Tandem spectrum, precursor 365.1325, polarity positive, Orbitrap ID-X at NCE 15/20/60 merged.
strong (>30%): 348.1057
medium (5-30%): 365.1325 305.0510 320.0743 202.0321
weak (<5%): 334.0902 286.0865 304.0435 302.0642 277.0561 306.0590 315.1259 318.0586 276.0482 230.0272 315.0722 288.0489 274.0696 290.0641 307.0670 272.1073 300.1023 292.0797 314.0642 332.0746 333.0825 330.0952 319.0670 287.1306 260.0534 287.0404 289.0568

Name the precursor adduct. [M+H]+
Give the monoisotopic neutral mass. 364.1245
Ion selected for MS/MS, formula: C21H21N2O2S+
Note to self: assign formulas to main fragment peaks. 348.1057 C21H18NO2S+; 334.0902 C20H16NO2S+; 320.0743 C19H14NO2S+; 305.0510 C18H11NO2S+; 304.0435 C18H10NO2S+; 302.0642 C19H12NOS+; 277.0561 C17H11NOS+; 202.0321 C11H8NOS+
m/z 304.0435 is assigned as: C18H10NO2S+
Observed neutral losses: H3N (ammonia) to 348.1057
What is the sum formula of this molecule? C21H20N2O2S
IHD? 13
Can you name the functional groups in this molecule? phenol, primary amine, benzene ring, pyridine, thiophene
Resolved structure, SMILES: Cc1cc(O)c(-c2ccc(C(C)CN)cc2)c2c1[nH]c(=O)c1sccc12
